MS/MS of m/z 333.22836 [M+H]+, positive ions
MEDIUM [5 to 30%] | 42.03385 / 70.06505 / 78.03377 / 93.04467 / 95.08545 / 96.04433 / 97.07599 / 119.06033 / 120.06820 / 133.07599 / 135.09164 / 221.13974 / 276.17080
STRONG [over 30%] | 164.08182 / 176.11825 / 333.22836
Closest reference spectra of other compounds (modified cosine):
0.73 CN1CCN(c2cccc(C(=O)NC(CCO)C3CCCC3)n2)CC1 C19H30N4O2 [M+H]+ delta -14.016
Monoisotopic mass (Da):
332.2212
Elemental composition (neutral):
C18H28N4O2
Major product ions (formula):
276.17080 C15H22N3O2+, 176.11825 C10H14N3+, 164.08182 C8H10N3O+
In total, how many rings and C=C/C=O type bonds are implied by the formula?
7
Molecular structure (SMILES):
CN1CCN(c2cccc(C(=O)NCC3(C)CCCCO3)n2)CC1
Instrument:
Orbitrap ID-X, MSn scans merged into one pseudo-MS2
CE:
stepped or merged NCE 20/40/45/60
